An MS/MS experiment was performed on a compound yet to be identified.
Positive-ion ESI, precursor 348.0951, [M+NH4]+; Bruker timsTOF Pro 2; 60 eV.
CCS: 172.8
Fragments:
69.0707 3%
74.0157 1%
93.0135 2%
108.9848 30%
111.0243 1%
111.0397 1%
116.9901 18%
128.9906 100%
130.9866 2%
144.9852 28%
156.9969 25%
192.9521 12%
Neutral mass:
330.0605
What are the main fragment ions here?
192.9521 C6H3ClFO2S+; 128.9906 C6H3ClF+
Can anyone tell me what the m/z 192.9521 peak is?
C6H3ClFO2S+
Anyone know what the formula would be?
C14H16ClFN2O2S
SMILES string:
CC(C1CC1)N(CCC#N)S(=O)(=O)c1ccc(F)cc1Cl
Proposed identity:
2-chloro-N-(2-cyanoethyl)-N-(1-cyclopropylethyl)-4-fluorobenzene-1-sulfonamide
